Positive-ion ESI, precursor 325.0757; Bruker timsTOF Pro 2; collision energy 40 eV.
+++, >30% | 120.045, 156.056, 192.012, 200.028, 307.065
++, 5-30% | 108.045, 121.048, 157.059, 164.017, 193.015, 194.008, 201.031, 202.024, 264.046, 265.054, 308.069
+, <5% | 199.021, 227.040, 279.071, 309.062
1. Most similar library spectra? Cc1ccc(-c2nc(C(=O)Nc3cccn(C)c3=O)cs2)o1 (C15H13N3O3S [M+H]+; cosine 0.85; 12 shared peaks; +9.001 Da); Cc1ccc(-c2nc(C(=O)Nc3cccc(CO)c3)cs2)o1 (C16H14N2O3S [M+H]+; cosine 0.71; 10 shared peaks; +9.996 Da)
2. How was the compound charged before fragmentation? [M+H]+
3. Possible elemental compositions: C16H12N4O2S (+1.0 ppm), C12H20O6S2 (-5.3 ppm), C7H19F2N4O2PS2 (+9.0 ppm); 93 CHNOPSFCl formulas within 10 ppm
4. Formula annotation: C16H12N4O2S
5. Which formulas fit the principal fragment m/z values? 307.065 C16H11N4OS+; 192.012 C9H6NO2S+; 164.017 C8H6NOS+
6. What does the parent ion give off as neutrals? H2O (water) to 307.065
7. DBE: 13
8. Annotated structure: Cc1ccc(-c2nc(C(=O)Nc3cccc4cn[nH]c34)cs2)o1
